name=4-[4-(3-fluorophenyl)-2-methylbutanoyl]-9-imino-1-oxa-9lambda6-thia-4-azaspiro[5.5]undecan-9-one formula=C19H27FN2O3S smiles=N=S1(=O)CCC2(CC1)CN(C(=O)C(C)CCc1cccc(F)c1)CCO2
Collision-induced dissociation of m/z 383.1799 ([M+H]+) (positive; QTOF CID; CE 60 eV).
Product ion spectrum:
x:109.045 | RelativeIntensity:1.000 | id:C7H6F+;
x:83.029 | RelativeIntensity:0.053;
x:112.076 | RelativeIntensity:0.042 | id:C6H10NO+
Collision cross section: 186.2
